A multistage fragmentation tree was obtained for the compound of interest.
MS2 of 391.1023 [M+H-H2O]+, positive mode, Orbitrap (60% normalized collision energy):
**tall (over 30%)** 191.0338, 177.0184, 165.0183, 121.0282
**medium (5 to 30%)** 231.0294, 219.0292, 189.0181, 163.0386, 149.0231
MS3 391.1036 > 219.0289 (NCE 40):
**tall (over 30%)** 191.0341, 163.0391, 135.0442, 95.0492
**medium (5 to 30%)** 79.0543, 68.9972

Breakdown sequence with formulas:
C19H19O9+ -(C8H12O4)-> C11H7O5+
What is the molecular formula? C19H20O10. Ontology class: Organic oxygen compounds > Organooxygen compounds > Carbohydrates and carbohydrate conjugates. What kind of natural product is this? Polyketides; Phloroglucinols. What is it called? Iriflophenone 3-C-glucoside. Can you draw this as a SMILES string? O=C(c1ccc(O)cc1)c1c(O)cc(O)c(C2OC(CO)C(O)C(O)C2O)c1O.
